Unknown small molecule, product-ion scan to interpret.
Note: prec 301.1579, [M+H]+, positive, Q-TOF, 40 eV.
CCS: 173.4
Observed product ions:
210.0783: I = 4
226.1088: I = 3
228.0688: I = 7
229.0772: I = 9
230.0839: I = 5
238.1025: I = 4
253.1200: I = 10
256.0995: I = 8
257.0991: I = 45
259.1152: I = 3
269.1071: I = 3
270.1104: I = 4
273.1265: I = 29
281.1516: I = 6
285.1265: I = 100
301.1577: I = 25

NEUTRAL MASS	300.1499
PRECURSOR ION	C15H18FN6+
FORMULA	C15H17FN6
SMILES	CCn1cnc2c(Nc3cc(F)cc(N(C)C)c3)ncnc21
